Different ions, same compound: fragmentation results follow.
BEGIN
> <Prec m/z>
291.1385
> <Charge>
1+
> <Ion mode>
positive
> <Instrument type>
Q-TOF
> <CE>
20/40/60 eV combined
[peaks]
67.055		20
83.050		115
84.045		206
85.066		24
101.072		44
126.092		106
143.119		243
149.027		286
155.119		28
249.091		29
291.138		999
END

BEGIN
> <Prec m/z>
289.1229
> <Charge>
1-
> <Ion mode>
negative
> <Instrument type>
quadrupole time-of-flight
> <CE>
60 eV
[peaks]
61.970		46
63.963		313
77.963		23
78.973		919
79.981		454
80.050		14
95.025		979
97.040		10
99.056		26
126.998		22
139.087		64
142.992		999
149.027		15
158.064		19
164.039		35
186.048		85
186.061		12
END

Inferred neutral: 290.1312 from 291.1385 as [M+H]+, 290.1302 from 289.1229 as [M-H]-
Molecular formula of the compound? C12H22N2O4S
Write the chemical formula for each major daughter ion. from the [M-H]- precursor, 142.992 C4H3N2O2S-, 95.025 C4H3N2O-, 79.981 H2NO2S-, 78.973 HNO2S-, 63.963 O2S-
Structure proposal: CC(C)N1CC(NS(=O)(=O)CC2CCOC2)CC1=O
